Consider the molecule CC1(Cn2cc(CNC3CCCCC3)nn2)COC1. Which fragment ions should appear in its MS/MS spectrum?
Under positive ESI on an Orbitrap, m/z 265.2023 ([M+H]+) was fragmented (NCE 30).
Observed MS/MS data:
tall: 138.091, 68.049 [C4H6N+], 136.112 | medium: 265.203 [C14H25N4O+], 183.124 [C8H15N4O+], 43.018 [C2H3O+], 155.118, 66.034, 237.197, 83.060, 108.081, 55.054 [C4H7+], 57.070 [C4H9+], 112.112 [C7H14N+], 83.085 [C6H11+], 154.098 [C7H12N3O+]
